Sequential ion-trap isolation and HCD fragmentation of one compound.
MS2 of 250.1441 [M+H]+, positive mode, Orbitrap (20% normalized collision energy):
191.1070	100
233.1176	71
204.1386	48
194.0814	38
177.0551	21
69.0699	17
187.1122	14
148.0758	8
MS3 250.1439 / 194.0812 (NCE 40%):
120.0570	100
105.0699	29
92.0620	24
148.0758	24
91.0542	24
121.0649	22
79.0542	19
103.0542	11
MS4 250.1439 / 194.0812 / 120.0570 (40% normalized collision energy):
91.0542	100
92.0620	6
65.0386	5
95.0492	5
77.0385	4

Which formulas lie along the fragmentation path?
C14H20NO3+, minus C4H8 gives C10H12NO3+, minus C2H4NO2 gives C8H8O+
FORMULA	C14H19NO3
CLASS	Amino acids, peptides, and analogues
SMILES	CC(C)=CCc1cc(CC(N)C(=O)O)ccc1O
NAME	3-dimethylallyl-l-tyrosine
